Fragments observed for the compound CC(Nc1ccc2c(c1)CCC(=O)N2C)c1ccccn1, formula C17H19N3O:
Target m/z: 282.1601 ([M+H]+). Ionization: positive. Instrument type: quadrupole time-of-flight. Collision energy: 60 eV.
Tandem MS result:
INTENSE: 133.077. MODERATE: 78.034,106.066,116.050,132.069,147.092,176.095. FAINT: 159.092.
